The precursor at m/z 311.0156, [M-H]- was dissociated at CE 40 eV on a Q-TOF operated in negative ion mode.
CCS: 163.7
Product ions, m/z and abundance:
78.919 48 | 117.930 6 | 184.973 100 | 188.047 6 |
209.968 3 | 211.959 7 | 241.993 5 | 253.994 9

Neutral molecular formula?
C11H13BrN4O2
Putative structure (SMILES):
N1(C)CN(C(=O)c2[nH]nc(C3CC3)c2Br)CC1=O
